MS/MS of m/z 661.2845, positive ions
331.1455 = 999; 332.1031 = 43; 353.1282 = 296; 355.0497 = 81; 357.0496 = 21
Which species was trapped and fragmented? [2M+H]+
What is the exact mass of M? 330.1380
What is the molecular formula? C18H19FN2O3
MS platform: Bruker timsTOF Pro 2
Energy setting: 20 eV
CCS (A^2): 237.9
